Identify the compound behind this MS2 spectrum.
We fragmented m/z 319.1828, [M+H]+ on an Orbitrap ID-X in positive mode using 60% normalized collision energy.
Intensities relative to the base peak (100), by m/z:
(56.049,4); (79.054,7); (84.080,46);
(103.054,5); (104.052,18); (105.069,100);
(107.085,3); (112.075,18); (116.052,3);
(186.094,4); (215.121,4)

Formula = C18H26N2OS
Smiles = CC(c1ccccc1)N1CCCC(C(=O)N2CCSCC2)C1
Name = 4-[1-(1-phenylethyl)piperidine-3-carbonyl]thiomorpholine
